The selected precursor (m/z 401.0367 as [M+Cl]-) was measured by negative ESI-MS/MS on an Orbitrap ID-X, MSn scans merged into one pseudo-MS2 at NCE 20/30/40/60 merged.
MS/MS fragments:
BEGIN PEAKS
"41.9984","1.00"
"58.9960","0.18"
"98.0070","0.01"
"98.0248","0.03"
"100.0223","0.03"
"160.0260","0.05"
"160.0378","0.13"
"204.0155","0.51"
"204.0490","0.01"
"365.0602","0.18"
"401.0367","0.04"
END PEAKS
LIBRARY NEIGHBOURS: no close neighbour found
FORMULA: C14H17F3N2O2S2
FRAGMENTS: 365.0602 C14H16F3N2O2S2-, 204.0155 C7H10NO2S2-, 160.0378 C7H5F3N-, 160.0260 C6H10NS2-, 100.0223 C4H6NS-, 58.9960 C2H3S-, 41.9984 CNO-
NEUTRAL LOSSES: ClH (hydrogen chloride) to 365.0602
SMILES: O=C(NCC1(O)CSCCSC1)Nc1ccc(C(F)(F)F)cc1
NAME: 1-[(6-Hydroxy-1,4-dithiepan-6-yl)methyl]-3-[4-(trifluoromethyl)phenyl]urea
